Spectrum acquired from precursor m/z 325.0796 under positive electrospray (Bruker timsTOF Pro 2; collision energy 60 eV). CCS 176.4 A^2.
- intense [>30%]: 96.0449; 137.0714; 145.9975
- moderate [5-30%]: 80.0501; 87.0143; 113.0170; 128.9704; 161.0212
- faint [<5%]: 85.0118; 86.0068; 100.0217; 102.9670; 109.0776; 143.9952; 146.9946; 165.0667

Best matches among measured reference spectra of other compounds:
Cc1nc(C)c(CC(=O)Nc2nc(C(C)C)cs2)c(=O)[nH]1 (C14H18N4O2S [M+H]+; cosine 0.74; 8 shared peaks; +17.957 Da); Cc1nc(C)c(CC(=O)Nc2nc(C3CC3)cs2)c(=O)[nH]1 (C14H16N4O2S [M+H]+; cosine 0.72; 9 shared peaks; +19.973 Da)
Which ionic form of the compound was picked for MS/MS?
[M+H]+
Possible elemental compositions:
C13H16N4O2S2 (+2.6 ppm), C12H18ClF5S (-4.5 ppm), C10H17F4O5P (-8.2 ppm), C11H16O11 (+9.4 ppm); 91 CHNOPSFCl formulas within 10 ppm
What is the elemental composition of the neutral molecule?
C13H16N4O2S2
Canonical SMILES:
CSc1sc(NC(=O)Cc2c(C)nc(C)[nH]c2=O)nc1C
